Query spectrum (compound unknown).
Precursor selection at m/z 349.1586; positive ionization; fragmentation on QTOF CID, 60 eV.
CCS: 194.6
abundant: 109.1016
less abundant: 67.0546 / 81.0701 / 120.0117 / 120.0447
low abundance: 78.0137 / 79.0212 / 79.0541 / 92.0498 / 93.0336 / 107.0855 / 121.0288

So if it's [M+H]+, the molecule itself is 349.1586 - 1.0073 = 348.1513 Da.
68 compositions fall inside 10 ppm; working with C18H24N2O3S (+1.6 ppm; RDBE 8).
Fragment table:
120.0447 C7H6NO+, loss of C11H19NO2S
120.0117 C3H6NO2S+, loss of C15H19NO
109.1016 C8H13+, loss of C10H12N2O3S
92.0498 C6H6N+, loss of C12H19NO3S
81.0701 C6H9+, loss of C12H16N2O3S
67.0546 C5H7+, loss of C13H18N2O3S
Final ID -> CC1(C(=O)Nc2ccc(C(=O)N=S(C)(C)=O)cc2)CC2CCC1C2 | C18H24N2O3S
